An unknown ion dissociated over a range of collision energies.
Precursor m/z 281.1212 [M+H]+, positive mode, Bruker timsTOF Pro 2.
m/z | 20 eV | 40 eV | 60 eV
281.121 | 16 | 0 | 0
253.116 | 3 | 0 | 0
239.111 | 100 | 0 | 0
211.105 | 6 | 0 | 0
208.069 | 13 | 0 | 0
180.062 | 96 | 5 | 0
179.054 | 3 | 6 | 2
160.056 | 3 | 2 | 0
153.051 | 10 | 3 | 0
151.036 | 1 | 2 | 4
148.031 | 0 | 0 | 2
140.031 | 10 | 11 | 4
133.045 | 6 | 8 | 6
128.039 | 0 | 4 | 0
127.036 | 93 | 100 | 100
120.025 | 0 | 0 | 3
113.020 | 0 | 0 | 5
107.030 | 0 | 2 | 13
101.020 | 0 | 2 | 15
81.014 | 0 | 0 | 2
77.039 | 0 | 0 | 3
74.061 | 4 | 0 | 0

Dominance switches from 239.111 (C11H13F2N4+) to 127.036 (C7H5F2+) across the collision energy range.
Q: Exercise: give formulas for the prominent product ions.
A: 239.111 C11H13F2N4+; 208.069 C10H8F2N3+; 127.036 C7H5F2+
Q: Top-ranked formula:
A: C13H14F2N4O
Q: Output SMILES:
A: CC(=O)N(C)Cc1cn(Cc2ccc(F)cc2F)nn1
